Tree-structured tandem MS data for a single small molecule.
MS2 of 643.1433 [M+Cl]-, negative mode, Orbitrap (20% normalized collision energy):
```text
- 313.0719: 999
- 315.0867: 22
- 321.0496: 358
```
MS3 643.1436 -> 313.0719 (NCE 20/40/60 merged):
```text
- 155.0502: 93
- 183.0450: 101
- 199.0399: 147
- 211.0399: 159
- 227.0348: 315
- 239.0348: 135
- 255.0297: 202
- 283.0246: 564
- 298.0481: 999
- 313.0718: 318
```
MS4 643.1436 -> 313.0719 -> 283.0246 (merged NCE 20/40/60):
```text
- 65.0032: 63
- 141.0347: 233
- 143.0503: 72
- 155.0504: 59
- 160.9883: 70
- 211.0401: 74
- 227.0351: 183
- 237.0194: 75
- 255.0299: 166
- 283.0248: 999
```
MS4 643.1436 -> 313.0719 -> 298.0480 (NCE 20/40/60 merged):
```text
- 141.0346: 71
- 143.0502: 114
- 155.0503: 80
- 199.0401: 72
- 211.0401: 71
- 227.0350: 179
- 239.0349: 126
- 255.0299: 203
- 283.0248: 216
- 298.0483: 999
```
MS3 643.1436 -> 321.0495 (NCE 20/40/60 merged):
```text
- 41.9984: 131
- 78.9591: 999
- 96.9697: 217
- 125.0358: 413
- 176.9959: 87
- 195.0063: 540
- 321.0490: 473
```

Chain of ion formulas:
C28H32ClO15- -(C11H19ClO9)-> C17H13O6- -(C2H6)-> C15H7O6-
C28H32ClO15- -(C11H19ClO9)-> C17H13O6- -(CH3)-> C16H10O6-
Formula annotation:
C28H32O15
Name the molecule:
Kakkalide
Compound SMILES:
C1OC(OCC2OC(Oc3cc4occ(-c5ccc(OC)cc5)c(=O)c4c(O)c3OC)C(O)C(O)C2O)C(O)C(O)C1O
Taxa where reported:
Pueraria montana
